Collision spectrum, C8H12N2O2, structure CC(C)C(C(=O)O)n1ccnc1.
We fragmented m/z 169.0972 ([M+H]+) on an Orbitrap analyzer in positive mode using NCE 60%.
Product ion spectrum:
peaks = {127.050: 48, 109.039: 67, 83.060: 196, 69.044: 1000, 59.049: 125, 56.049: 107, 55.054: 65, 45.033: 52, 43.054: 45, 42.034: 192, 41.038: 74}
